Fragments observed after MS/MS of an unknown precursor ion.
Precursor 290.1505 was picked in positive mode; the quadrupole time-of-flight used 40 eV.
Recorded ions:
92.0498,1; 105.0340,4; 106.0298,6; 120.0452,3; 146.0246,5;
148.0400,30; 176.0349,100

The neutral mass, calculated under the [M+H]+ assumption, is 290.1505 - 1.0073 = 289.1432 Da.
Within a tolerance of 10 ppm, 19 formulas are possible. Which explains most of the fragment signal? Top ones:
C8H19N9OS -0.4 ppm, 100%
C15H19N3O3 +2.0 ppm, 100%
C10H20ClN7O +5.0 ppm, 91%
C9H20N7O2P +5.6 ppm, 77%
C8H16FN9O2 +7.3 ppm, 77%
Coverage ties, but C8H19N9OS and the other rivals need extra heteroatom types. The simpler C15H19N3O3 is right (+2.0 ppm; RDBE 8).
Fragment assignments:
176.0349 C9H6NO3+, loss of C6H14N2
148.0400 C8H6NO2+, loss of C7H14N2O
146.0246 C8H4NO2+, loss of C7H16N2O
106.0298 C6H4NO+, loss of C9H16N2O2
105.0340 C7H5O+, loss of C8H15N3O2; benzoyl
Cleavage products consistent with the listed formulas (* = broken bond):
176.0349 *C(=O)c1cccc2c1OCC(=O)N2
148.0400 *c1cccc2c1OCC(=O)N2
146.0246 *c1cccc2c1OCC(=O)N2
This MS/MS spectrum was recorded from c12c(cccc1C(=O)N1CCC(N)C(C)C1)NC(=O)CO2, which has the formula C15H19N3O3.
